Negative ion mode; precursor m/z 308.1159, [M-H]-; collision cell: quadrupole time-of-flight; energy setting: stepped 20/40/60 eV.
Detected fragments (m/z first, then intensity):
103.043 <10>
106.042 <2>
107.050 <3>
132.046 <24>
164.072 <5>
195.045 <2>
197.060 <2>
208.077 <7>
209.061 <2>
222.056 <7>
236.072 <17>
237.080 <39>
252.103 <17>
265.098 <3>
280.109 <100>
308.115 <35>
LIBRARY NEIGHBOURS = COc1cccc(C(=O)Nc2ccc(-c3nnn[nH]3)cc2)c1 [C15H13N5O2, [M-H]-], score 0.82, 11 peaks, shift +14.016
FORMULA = C16H15N5O2
FRAGMENTS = 208.077 C14H10NO-; 132.046 C8H6NO-; 103.043 C7H5N-
SMILES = COc1ccc(C(=O)Nc2cccc(-c3nnn[nH]3)c2)c(C)c1
